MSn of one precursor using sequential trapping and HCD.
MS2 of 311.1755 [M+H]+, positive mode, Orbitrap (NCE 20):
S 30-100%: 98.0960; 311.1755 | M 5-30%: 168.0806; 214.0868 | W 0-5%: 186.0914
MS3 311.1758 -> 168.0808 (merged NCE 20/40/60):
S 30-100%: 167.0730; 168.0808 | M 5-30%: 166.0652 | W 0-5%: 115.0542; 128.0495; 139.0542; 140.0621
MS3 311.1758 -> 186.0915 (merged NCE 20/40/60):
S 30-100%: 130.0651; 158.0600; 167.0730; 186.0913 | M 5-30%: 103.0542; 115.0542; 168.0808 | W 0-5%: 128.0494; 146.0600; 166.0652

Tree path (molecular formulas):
C19H23N2O2+ -(C7H13NO2)-> C12H10N+
1. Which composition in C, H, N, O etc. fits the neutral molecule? C19H22N2O2
2. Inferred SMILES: CC1CCC(O)CN1C(=O)c1nc2ccccc2cc1C1CC1
